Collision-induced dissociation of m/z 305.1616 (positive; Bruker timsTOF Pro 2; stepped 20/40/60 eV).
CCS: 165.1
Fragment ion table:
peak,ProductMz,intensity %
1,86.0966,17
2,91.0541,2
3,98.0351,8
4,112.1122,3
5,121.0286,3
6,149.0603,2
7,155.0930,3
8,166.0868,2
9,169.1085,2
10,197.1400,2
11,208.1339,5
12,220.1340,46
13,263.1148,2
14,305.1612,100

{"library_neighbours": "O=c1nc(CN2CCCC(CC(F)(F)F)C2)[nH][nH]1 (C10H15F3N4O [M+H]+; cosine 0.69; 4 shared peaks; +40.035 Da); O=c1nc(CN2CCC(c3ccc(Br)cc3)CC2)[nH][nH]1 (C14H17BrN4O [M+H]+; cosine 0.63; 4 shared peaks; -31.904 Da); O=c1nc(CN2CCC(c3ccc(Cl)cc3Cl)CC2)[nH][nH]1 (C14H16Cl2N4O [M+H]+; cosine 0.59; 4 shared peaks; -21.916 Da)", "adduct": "[M+H]+", "formula": "C15H20N4O3", "precursor_ion": "C15H21N4O3+", "fragments": "220.1340 C13H18NO2+, 98.0351 C3H4N3O+, 86.0966 C5H12N+", "smiles": "C(c1nc(=O)[nH][nH]1)N(CCC)CC1COc2ccccc2O1"}
